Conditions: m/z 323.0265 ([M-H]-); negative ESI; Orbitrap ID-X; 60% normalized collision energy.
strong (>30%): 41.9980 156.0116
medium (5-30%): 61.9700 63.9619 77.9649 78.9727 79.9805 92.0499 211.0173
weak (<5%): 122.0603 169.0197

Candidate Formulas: C7H12F4N4O2S2 (0.0 ppm), C14H13ClN2O3S (+0.7 ppm), C10H11F6O3P (-3.8 ppm); 58 CHNOPSFCl formulas within 5 ppm
Formula: C14H13ClN2O3S
Fragments: 92.0499 C6H6N-; 79.9805 H2NO2S-; 63.9619 O2S-; 61.9700 NOS-; 41.9980 CNO-
Smiles: NS(=O)(=O)c1ccc(CNC(=O)c2ccccc2Cl)cc1
